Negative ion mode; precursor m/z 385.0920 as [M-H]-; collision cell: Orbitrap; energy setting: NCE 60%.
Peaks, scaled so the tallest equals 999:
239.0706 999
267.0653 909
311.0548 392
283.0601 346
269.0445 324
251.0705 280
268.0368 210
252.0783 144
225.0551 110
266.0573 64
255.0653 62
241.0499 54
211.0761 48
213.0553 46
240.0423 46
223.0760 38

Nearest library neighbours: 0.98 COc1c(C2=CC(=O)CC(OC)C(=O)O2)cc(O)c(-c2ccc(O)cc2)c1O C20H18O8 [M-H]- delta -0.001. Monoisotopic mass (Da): 386.1002. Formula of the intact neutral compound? C20H18O8. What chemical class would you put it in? Benzene and substituted derivatives / Biphenyls and derivatives. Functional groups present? carboxylic acid, lactone, phenol, methoxy, benzene ring. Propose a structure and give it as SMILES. COc1cc(-c2ccc(O)cc2)c(OC)c(O)c1C1=CC(=O)OC1CC(=O)O. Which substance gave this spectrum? Terphenolide.
